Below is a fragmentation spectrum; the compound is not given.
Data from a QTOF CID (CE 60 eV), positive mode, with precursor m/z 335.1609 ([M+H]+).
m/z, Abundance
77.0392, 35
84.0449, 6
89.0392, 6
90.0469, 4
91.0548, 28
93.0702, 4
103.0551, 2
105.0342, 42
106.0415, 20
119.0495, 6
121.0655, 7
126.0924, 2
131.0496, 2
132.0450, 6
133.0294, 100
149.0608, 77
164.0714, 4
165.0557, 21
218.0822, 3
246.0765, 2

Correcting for [M+H]+, the parent compound comes out at 335.1609 - 1.0073 = 334.1536 Da.
Only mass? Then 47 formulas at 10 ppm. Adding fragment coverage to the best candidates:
C17H22N2O5 +2.2 ppm, 100%
C15H19FN6O2 -5.2 ppm, 94%
C16H23N4O2P -6.7 ppm, 99%
C17H23ClN4O -7.2 ppm, 99%
Most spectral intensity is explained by C17H22N2O5; it sits at +2.2 ppm with RDBE 8.
Proposed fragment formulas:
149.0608 C9H9O2+, loss of C8H14N2O3
133.0294 C8H5O2+, loss of C9H18N2O3
105.0342 C7H5O+, loss of C10H18N2O4; benzoyl
91.0548 C7H7+, loss of C10H16N2O5; benzyl/tropylium
77.0392 C6H5+, loss of C11H18N2O5; phenyl
Structural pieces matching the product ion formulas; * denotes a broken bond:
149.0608 *Cc1ccc(OC)c(C(*)=O)c1
105.0342 *c1ccc(OC)c(*)c1
These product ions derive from COc1ccc(CNC(=O)C2CC(=O)N(C(C)C)C2)cc1C(=O)O, molecular formula C17H22N2O5.
